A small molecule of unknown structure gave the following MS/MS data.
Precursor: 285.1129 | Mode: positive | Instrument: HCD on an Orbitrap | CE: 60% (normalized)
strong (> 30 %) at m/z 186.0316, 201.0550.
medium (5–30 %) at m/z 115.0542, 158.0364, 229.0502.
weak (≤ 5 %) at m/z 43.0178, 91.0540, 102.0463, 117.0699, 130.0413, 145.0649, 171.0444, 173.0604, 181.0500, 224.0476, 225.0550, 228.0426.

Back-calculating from [M+H]+, 285.1129 - 1.0073 yields a neutral mass of 284.1056 Da.
5 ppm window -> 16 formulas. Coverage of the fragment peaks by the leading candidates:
C10H16N6O2S +0.3 ppm, 100%
C17H16O4 +2.7 ppm, 100%
C15H18F2OS +3.5 ppm, 95%
C7H14F2N6O4 +4.1 ppm, 42%
Tie-break: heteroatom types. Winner C17H16O4 (+2.7 ppm, RDBE 10); runner-up C10H16N6O2S needs more element kinds.
Consistent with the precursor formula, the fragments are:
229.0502 C13H9O4+, loss of butene (C4H8)
201.0550 C12H9O3+, loss of C5H8O
186.0316 C11H6O3+, loss of C6H11O
158.0364 C10H6O2+, loss of C7H11O2
Compound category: Coumarins and derivatives / Furanocoumarins
Everything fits Swietenocoumarin B, C17H16O4, SMILES COc1c2ccoc2c(CC=C(C)C)c2oc(=O)ccc12.
